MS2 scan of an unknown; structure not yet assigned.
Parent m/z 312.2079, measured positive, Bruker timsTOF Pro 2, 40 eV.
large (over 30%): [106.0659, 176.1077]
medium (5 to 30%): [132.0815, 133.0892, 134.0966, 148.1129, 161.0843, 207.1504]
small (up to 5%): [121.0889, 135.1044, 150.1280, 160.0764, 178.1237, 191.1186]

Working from [M+H]+: M = 312.2079 - 1.0073 = 311.2006 Da.
10 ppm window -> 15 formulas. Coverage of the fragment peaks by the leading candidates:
C16H26FN3O2 -0.9 ppm, 98%
C19H25N3O +2.8 ppm, 100%
C16H29N3OS -8.1 ppm, 98%
best_formula=C19H25N3O ppm_error=+2.8 rdbe=9
Consistent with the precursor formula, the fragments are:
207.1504 C12H19N2O+, loss of C7H7N
176.1077 C11H14NO+, loss of C8H12N2
161.0843 C10H11NO+, loss of C9H15N2
148.1129 C10H14N+, loss of C9H12N2O
134.0966 C9H12N+, loss of C10H14N2O
133.0892 C9H11N+, loss of C10H15N2O
106.0659 C7H8N+, loss of C12H18N2O
Pieces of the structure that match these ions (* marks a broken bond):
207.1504 *N(C)C(=O)c1ccc(C(C)C)nc1CC
176.1077 *C(=O)c1ccc(C(C)C)nc1CC
148.1129 *c1ccc(C(C)C)nc1CC
106.0659 *CCc1ccncc1
In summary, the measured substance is CCc1nc(C(C)C)ccc1C(=O)N(C)CCc1ccncc1, of composition C19H25N3O.
